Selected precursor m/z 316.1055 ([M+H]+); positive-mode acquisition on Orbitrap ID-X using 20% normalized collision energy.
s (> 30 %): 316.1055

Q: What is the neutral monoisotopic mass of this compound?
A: 315.0983
Q: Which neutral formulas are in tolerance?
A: C17H12F3N3 (-0.3 ppm), C12H18N3O5P (-0.6 ppm), C7H10F5N9 (+0.9 ppm); 23 CHNOPSFCl formulas within 5 ppm
Q: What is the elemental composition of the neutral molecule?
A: C17H12F3N3
